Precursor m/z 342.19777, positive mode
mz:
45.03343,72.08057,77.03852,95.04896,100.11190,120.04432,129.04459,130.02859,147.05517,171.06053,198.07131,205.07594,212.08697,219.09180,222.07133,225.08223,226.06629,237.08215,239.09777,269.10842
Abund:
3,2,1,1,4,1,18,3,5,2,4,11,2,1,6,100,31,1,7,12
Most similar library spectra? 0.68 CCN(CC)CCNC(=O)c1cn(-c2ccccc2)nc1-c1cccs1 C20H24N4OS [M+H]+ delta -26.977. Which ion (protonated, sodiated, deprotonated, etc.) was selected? [M+H]+. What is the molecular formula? C20H24FN3O. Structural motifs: lactam; tertiary amine; aniline nitrogen; benzene ring; aryl fluoride. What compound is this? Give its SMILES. CCN(CC)CCN1C(=O)c2ccccc2NC1c1cccc(F)c1. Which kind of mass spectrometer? Orbitrap ID-X. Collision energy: NCE 60%.
